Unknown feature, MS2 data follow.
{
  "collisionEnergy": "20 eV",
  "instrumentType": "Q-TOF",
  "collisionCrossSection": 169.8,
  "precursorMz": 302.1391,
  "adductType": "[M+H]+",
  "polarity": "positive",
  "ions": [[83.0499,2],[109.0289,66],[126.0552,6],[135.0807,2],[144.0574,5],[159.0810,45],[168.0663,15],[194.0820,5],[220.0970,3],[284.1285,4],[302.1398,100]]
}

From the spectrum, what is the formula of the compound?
C17H19NO4
Q: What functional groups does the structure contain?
amide; alcohol; methoxy; benzene ring; pyrrolidine; furan
Structure, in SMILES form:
c1ccc(C2CC(O)CN2C(=O)c2coc(C)c2)cc1OC
